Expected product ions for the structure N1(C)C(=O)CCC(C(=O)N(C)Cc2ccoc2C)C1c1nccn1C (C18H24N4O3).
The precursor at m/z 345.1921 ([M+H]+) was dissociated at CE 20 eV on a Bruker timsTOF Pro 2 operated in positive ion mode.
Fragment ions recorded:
# Peak m/z,int
95.050,21
124.088,6
163.087,2
189.067,2
194.129,11
218.129,2
220.108,77
222.124,8
251.151,99
288.171,5
302.151,10
314.150,14
345.192,100
